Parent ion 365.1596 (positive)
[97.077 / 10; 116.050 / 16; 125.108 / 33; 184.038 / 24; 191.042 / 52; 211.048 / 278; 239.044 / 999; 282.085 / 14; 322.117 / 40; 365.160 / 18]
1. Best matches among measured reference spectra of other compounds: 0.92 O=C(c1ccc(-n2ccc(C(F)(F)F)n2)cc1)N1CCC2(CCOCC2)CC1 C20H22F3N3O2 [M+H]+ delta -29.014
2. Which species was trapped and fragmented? [M+H]+
3. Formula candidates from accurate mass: C18H19F3N4O (+3.4 ppm), C13H25F4N2O3P (-4.3 ppm), C11H25N8O2PS (-9.8 ppm); 82 CHNOPSFCl formulas within 10 ppm
4. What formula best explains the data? C18H19F3N4O
5. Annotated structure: O=C(c1cccc(-n2nccc2C(F)(F)F)c1)N1CCN2CCCC2C1
6. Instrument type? Bruker timsTOF Pro 2
7. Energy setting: 40 eV
8. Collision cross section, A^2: 184.4
